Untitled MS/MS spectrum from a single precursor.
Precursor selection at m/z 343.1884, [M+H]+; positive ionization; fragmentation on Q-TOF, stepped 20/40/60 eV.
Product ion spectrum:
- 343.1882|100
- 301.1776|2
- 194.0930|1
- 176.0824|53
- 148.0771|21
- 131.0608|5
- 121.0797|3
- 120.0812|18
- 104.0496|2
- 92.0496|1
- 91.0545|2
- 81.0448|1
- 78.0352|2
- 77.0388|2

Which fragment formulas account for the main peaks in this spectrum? 176.0824 C9H10N3O+, 131.0608 C8H7N2+. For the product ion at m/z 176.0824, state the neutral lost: C8H13N3O. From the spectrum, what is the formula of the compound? C17H22N6O2. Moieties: amide; aniline nitrogen; piperidine; pyrrolidine. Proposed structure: Cc1nc(C2CCCN(C(=O)c3ccc(N4CCCC4)nn3)C2)no1. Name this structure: 3-[3-(5-methyl-1,2,4-oxadiazol-3-yl)piperidine-1-carbonyl]-6-(pyrrolidin-1-yl)pyridazine.
